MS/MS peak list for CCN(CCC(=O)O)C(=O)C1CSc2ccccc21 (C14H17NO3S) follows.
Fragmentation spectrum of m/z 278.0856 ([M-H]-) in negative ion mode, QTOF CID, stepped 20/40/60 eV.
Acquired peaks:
[116.071,100]|[135.027,93]|[133.012,11]|[206.064,9]|[278.087,2]
